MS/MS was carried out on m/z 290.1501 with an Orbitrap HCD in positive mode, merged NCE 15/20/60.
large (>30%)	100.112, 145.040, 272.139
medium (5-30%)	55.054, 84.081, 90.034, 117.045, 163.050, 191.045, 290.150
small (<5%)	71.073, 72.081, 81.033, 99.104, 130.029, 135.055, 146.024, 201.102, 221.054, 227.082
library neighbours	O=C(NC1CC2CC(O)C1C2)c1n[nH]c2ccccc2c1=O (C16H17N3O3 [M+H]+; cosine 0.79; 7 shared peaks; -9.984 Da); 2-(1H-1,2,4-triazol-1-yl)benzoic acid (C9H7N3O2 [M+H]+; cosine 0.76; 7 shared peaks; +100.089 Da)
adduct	[M+H]+
formula	C15H19N3O3
fragments	272.139 C15H18N3O2+; 145.040 C8H5N2O+; 117.045 C7H5N2+; 100.112 C6H14N+; 55.054 C4H7+
smiles	c1(C(=O)N(CC)CC(C)(C)O)n[nH]c(=O)c2ccccc12
